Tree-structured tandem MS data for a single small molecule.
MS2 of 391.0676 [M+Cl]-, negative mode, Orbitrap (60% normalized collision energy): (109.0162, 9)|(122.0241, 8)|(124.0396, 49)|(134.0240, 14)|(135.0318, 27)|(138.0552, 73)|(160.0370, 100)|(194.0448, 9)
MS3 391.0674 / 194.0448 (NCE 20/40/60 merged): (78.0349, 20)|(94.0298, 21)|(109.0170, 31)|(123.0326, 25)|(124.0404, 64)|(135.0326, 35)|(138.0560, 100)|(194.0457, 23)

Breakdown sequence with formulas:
C16H15ClF3N2O4-, minus C7H7ClF3N gives C9H8NO4-
Write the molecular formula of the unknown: C16H15F3N2O4. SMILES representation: COc1cn(CC(=O)Nc2cccc(C(F)(F)F)c2)c(CO)cc1=O.
